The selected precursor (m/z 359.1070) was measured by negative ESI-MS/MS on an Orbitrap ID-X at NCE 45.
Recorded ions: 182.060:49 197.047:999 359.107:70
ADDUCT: [M-H]-
NEUTRAL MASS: 360.1144
FORMULA: C18H20N2O4S
RDBE: 10
